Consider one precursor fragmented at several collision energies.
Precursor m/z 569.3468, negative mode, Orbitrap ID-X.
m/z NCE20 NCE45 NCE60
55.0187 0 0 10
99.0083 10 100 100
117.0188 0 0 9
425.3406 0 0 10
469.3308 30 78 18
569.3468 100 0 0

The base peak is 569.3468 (C34H49O7-) when the collision energy is low and 99.0083 (C4H3O3-) when it is high.
Question: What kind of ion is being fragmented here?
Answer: [M-H]-
Question: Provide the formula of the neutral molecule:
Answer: C34H50O7
Question: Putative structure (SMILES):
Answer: CC1(C(=O)O)CCC2(C)CCC3(C)C(=CC(=O)C4C5(C)CCC(OC(=O)CCC(=O)O)C(C)(C)C5CCC43C)C2C1
Question: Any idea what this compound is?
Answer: carbenoxolone
